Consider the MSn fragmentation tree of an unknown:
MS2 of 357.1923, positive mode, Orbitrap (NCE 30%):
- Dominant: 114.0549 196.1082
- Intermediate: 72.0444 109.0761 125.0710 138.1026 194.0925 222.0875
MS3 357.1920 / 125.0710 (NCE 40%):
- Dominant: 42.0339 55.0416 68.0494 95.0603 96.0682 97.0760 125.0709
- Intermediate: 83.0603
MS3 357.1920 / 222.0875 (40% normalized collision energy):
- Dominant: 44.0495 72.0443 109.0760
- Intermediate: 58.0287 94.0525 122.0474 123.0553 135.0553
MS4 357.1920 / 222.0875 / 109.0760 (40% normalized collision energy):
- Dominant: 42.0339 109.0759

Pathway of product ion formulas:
C19H25N4O3+, minus C13H16N2O2 gives C6H9N2O+
C19H25N4O3+, minus C9H13N gives C10H12N3O3+, minus C4H3NO3 gives C6H9N2+
Q: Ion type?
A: [M+H]+
Q: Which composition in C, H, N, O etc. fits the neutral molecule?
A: C19H24N4O3
Q: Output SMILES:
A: CCc1cc(NC(=O)C2OCC(=O)N(C)C2c2cnn(C)c2)ccc1C
